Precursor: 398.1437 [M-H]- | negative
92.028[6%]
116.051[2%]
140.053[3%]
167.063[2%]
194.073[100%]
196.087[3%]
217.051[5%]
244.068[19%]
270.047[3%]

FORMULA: C20H19F2N5O2
FRAGMENTS: 244.068 C13H8F2N3-, 217.051 C13H5N4-, 194.073 C12H8N3-
SMILES: O=C1CC(CNC(=O)c2cnn3c(C(F)F)cc(-c4ccccc4)nc23)CCN1
INSTRUMENT: Bruker timsTOF Pro 2
COLLISION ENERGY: 60 eV
CCS: 193.4
